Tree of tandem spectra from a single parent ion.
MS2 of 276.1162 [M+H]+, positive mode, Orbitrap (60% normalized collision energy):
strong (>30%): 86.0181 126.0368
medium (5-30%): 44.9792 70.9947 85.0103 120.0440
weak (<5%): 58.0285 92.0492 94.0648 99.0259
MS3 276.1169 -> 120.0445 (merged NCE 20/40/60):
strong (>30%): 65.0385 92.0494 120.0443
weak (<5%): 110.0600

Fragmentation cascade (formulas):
C14H18N3OS+ -(C7H12N2S)-> C7H6NO+
Proposed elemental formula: C14H17N3OS. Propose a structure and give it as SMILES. CNC(=O)c1ccc(NCc2nc(C)c(C)s2)cc1.
